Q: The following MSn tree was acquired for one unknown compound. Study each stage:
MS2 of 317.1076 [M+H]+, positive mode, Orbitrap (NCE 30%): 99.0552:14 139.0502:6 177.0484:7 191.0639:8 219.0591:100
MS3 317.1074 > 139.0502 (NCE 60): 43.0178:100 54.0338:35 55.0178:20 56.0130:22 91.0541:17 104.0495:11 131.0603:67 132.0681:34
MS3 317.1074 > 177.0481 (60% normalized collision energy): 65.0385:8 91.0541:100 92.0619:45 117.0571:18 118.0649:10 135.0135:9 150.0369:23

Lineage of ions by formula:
C15H17N4O2S+ -(C9H10N2S)-> C6H7N2O2+
C15H17N4O2S+ -(C6H8N2O2)-> C9H9N2S+
{"formula": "C15H16N4O2S", "smiles": "Cc1cc(NC(=O)CSc2nc3cc(C)c(C)cc3[nH]2)no1"}
